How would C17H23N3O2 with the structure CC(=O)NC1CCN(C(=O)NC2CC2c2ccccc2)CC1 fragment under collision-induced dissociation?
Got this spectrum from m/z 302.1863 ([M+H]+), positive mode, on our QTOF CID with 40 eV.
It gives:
"67.054","108" "C5H7+"|"84.081","412" "C5H10N+"|"99.056","742" "C4H7N2O+"|"110.060","109" "C6H8NO+"|"117.070","197" "C9H9+"|"126.091","150" "C7H12NO+"|"127.087","999" "C6H11N2O+"|"169.098","478" "C8H13N2O2+"
